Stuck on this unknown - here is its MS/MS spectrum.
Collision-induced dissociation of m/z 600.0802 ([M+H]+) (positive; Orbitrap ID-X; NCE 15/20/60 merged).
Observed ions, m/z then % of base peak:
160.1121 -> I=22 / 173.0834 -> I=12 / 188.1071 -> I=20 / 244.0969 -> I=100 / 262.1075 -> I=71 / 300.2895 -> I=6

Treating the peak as [M+H]+ leaves a neutral of 600.0802 - 1.0073 = 599.0729 Da.
The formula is C27H26BrN3O6S (+0.6 ppm, RDBE 16).
Breaking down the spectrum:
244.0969 C14H14NO3+, loss of C13H13BrN2O3S
188.1071 C12H14NO+, loss of C15H13BrN2O5S
173.0834 C11H11NO+, loss of C16H16BrN2O5S
160.1121 C11H14N+, loss of C16H13BrN2O6S
Answer: STAT3-IN-3; C27H26BrN3O6S; Brc1cccc2c1C=C(C(=O)N1CCN(C(=O)c3cc4ccc(N(CC)CC)cc4oc3=O)CC1)S2(=O)=O
